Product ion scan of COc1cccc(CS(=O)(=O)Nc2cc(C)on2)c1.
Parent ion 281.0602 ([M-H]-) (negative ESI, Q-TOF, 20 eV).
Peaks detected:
• 63.963,22 O2S-
• 121.066,11 C8H9O-
• 185.028,100 C8H9O3S-
• 281.060,29 C12H13N2O4S-
CCS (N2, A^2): 159.7
